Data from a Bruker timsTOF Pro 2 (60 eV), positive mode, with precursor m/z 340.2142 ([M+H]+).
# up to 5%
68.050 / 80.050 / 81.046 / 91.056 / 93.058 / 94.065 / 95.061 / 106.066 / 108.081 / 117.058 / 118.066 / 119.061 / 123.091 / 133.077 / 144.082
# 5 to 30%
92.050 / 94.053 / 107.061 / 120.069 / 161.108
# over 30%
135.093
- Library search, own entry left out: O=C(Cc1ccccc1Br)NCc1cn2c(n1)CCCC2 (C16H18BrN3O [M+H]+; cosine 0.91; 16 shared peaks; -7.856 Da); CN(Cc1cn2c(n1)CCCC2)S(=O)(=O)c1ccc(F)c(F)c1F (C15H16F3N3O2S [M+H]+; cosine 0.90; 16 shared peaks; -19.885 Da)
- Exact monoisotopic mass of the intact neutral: 339.2059
- Which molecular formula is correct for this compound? C19H25N5O
- Which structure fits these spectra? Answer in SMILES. O=C(NCc1cnc2n1CCCC2)C1CCCN1Cc1ccccn1
